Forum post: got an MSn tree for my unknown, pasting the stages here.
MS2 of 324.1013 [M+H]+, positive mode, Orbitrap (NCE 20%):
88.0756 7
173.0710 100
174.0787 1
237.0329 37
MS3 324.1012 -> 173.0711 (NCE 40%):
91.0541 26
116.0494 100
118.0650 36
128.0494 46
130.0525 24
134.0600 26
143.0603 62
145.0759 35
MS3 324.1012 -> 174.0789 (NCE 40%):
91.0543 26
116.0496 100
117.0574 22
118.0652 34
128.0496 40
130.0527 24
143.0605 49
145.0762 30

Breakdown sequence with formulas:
C14H18N3O4S+ -(C4H9NO3S)-> C10H9N2O+
C14H18N3O4S+ -(C4H8NO3S)-> C10H10N2O+
{"formula": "C14H17N3O4S", "smiles": "COc1ccc2cccc(NS(=O)(=O)N3CCOCC3)c2n1"}
